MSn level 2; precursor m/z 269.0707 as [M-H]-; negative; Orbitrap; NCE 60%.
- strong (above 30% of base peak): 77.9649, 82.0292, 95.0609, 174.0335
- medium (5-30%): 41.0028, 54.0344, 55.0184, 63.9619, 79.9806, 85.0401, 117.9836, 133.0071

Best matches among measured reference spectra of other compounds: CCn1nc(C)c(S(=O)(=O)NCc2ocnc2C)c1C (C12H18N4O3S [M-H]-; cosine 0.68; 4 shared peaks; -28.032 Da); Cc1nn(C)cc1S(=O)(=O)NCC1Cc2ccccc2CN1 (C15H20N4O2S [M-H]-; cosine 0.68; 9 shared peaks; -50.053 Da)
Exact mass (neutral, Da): 270.0787
Write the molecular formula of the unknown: C10H14N4O3S
For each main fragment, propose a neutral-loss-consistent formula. 174.0335 C5H8N3O2S-; 133.0071 C3H5N2O2S-; 95.0609 C5H7N2-; 82.0292 C4H4NO-; 79.9806 H2NO2S-; 77.9649 NO2S-; 63.9619 O2S-; 54.0344 C3H4N-
Unsaturation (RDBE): 6
Candidate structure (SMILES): Cc1nn(C)cc1S(=O)(=O)NCc1ocnc1C
